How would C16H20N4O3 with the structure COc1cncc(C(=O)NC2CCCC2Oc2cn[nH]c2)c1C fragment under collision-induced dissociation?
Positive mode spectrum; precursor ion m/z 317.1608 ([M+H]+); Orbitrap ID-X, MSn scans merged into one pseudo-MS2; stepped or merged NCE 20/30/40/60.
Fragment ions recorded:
65.039 -- 97 C5H5+
92.049 -- 149 C6H6N+
107.037 -- 150 C6H5NO+
110.060 -- 131 C6H8NO+
122.060 -- 193 C7H8NO+
140.071 -- 167
150.055 -- 999 C8H8NO2+
317.161 -- 378 C16H21N4O3+
